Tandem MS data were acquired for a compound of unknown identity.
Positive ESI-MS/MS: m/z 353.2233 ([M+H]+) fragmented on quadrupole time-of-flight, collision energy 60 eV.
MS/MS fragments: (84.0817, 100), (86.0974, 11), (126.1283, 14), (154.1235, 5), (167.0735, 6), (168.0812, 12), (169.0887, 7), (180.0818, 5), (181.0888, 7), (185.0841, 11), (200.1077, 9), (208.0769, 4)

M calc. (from [M+H]+): 353.2233 - 1.0073 = 352.2160 Da
Neutral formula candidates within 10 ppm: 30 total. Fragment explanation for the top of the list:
C22H28N2O2 +2.7 ppm, 94%
C12H26F2N8O2 +3.8 ppm, 78%
C17H29ClN6 +5.1 ppm, 73%
C15H25FN8O +7.1 ppm, 83%
C17H26F2N6 -7.6 ppm, 70%
We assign C22H28N2O2, which fits the MS/MS peaks best (+2.7 ppm; RDBE = 10).
Identify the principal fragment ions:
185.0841 C12H11NO+, loss of C10H18NO
168.0812 C12H10N+, loss of C10H19NO2
126.1283 C8H16N+, loss of C14H13NO2
86.0974 C5H12N+, loss of C17H17NO2
84.0817 C5H10N+, loss of C17H19NO2; tetrahydropyridinium (piperidine type)
Compound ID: N-{4'-methoxy-[1,1'-biphenyl]-2-yl}-1-(propan-2-yl)piperidine-3-carboxamide; molecular formula C22H28N2O2; SMILES COc1ccc(-c2ccccc2NC(=O)C2CCCN(C(C)C)C2)cc1
Without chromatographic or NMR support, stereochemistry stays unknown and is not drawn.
